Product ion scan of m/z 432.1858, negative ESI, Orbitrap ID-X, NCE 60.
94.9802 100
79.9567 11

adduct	[M+Cl]-
neutral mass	397.2166
formula	C23H28FN3O2
